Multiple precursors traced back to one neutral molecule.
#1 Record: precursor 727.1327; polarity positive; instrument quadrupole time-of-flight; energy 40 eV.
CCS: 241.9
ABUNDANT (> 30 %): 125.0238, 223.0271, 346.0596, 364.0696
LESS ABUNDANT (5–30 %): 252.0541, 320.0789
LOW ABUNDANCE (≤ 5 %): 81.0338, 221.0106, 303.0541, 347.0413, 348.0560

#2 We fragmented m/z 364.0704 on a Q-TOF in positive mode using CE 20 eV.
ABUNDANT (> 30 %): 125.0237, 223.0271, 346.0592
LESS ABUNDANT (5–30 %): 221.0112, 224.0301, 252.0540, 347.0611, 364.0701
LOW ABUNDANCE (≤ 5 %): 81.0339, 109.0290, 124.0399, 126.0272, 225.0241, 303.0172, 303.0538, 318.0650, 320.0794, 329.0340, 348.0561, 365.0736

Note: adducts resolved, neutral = 363.0627 from 727.1327 as [2M+H]+; 363.0631 from 364.0704 as [M+H]+.
Q: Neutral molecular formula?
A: C16H14ClN3O5
Q: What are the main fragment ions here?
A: from the [2M+H]+ precursor, 364.0696 C16H15ClN3O5+, 346.0596 C16H13ClN3O4+, 252.0541 C11H11ClN3O2+, 223.0271 C10H8ClN2O2+, 125.0238 C6H5O3+
Q: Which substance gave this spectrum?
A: 5-({[4-chloro-3-(2-oxoimidazolidin-1-yl)phenyl]formamido}methyl)furan-2-carboxylic acid
Q: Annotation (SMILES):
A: O=C(NCc1ccc(C(=O)O)o1)c1ccc(Cl)c(N2CCNC2=O)c1
